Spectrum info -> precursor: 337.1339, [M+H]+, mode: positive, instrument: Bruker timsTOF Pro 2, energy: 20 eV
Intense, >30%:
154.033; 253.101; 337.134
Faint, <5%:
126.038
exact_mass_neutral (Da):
336.1256
Formula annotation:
C15H20N4O3S
Contained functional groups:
amide; methoxy; pyrrolidine; thiazole
SMILES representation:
COC1CC(c2nc(C)no2)N(C(=O)c2ncsc2C(C)C)C1
